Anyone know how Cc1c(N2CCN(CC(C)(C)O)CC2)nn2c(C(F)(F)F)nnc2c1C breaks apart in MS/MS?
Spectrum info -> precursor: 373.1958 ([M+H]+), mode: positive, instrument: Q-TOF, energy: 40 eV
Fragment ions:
83.061 : 2 "C4H7N2+";
98.097 : 8 "C6H12N+";
161.101 : 5;
187.111 : 4;
217.071 : 3 "C8H8F3N4+";
238.091 : 6;
244.081 : 2 "C9H9F3N5+";
258.097 : 24 "C10H11F3N5+";
260.113 : 2 "C10H13F3N5+";
270.097 : 4 "C11H11F3N5+";
279.118 : 2;
283.093 : 13 "C11H10F3N6+";
284.112 : 18 "C12H13F3N5+";
297.108 : 3 "C12H12F3N6+";
298.116 : 37;
355.186 : 100 "C16H22F3N6+"
